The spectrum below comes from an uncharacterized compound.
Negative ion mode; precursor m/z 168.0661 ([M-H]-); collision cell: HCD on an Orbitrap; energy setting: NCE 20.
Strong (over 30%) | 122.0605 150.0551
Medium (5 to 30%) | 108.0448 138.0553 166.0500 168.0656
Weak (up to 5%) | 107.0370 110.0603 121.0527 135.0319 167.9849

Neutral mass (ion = [M-H]-): 168.0661 + 1.0073 = 169.0734 Da.
Mass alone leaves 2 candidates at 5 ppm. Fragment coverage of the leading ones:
C6H13F2NS -1.8 ppm, 14%
C8H11NO3 -3.1 ppm, 100%
Under C8H11NO3, m/z 150.0551 reads as C8H8NO2-; under C6H13F2NS it has no valid formula.
Chosen: C8H11NO3. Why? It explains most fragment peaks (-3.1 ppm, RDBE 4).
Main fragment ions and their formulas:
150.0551 C8H8NO2-, loss of water (H2O)
138.0553 C7H8NO2-, loss of formaldehyde (CH2O)
122.0605 C7H8NO-, loss of CH2O2
121.0527 C7H7NO-, loss of CH3O2
108.0448 C6H6NO-, loss of C2H4O2
Possible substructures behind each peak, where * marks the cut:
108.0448 *c1cnc(C)c(O)c1*
What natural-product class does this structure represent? Alkaloids / Nicotinic acid alkaloids / Pyridine alkaloids
Where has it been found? Homo sapiens, Escherichia coli
Thus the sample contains pyridoxine (C8H11NO3), drawn as Cc1ncc(CO)c(CO)c1O.
